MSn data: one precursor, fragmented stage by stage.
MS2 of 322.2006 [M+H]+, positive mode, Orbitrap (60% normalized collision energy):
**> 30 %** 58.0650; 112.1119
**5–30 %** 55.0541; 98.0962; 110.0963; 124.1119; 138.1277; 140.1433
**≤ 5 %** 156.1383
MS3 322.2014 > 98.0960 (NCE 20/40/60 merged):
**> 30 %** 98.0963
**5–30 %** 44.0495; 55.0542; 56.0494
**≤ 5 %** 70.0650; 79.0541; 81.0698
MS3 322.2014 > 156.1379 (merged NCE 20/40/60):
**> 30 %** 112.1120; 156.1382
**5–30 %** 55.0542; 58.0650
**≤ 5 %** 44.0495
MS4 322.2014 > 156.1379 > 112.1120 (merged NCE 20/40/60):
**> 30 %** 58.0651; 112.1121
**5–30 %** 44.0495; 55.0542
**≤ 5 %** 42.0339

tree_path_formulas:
C18H28NO4+ -(C12H16O4)-> C6H12N+
C18H28NO4+ -(C9H10O3)-> C9H18NO+ -(C2H4O)-> C7H14N+
Formula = C18H27NO4
Smiles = COc1cc(C(C)=O)ccc1OCC(O)CN1CCCCCC1
